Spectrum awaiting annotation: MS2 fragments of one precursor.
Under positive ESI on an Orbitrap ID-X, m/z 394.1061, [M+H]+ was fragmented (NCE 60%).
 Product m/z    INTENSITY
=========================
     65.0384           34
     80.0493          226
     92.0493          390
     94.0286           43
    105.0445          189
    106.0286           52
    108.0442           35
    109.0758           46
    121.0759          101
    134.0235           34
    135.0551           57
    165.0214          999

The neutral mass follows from [M+H]+ as 394.1061 - 1.0073 = 393.0988 Da.
formula_candidates=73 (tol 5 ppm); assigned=C20H16ClN5O2; error=-1.1 ppm; rdbe=15
Going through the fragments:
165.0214 C8H6ClN2+, loss of C12H11N3O2
135.0551 C7H7N2O+, loss of C13H10ClN3O
121.0759 C7H9N2+, loss of C13H8ClN3O2
106.0286 C6H4NO+, loss of C14H13ClN4O
105.0445 C6H5N2+, loss of C14H12ClN3O2
92.0493 C6H6N+, loss of C14H11ClN4O2
80.0493 C5H6N+, loss of C15H11ClN4O2
Explained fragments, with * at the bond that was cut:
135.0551 *C(=O)NCc1cccnc1
106.0286 *Cn1cccc1C(*)=O
105.0445 *NCc1cccnc1
92.0493 *Cc1cccnc1
The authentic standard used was 1-{[5-(4-CHLOROPHENYL)-1,2,4-OXADIAZOL-3-YL]METHYL}-N-[(PYRIDIN-3-YL)METHYL]-1H-PYRROLE-2-CARBOXAMIDE, C20H16ClN5O2, SMILES O=C(NCc1cccnc1)c1cccn1Cc1noc(-c2ccc(Cl)cc2)n1.
